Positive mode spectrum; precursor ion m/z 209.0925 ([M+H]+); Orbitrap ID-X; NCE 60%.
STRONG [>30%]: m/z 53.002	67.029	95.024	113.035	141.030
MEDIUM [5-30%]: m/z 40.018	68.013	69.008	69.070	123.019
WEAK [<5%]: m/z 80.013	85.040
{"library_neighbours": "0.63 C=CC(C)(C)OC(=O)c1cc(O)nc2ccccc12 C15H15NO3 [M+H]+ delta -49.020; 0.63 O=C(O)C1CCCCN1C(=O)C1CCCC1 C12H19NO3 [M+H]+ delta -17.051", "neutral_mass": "208.0848", "candidate_formulas": "C10H12N2O3 (+2.1 ppm), C8H14F2N2S (+3.1 ppm), C7H13FN2O4 (-3.4 ppm)", "formula": "C10H12N2O3", "rdbe": "6", "groups": "carboxylic acid", "smiles": "O=C(O)c1ccc(OC2CCCC2)nn1"}
